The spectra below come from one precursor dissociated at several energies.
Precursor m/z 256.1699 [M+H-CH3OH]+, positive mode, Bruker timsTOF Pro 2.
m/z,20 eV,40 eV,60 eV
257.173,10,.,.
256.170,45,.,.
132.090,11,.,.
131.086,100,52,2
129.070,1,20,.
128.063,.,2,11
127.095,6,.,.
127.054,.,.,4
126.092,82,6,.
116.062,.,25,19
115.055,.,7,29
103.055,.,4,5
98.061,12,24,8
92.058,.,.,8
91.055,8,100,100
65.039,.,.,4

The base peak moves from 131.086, C10H11+, at the lowest energy to 91.055, C7H7+, at the highest.
Q: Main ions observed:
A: 131.086 C10H11+, 129.070 C10H9+, 128.063 C10H8+, 126.092 C7H12NO+, 116.062 C9H8+, 115.055 C9H7+, 98.061 C5H8NO+, 91.055 C7H7+
Q: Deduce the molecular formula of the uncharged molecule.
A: C18H25NO2
Q: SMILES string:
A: COCCC1(C(=O)NCC2CC2c2ccccc2)CCC1
Q: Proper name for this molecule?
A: 1-(2-methoxyethyl)-N-[(2-phenylcyclopropyl)methyl]cyclobutane-1-carboxamide
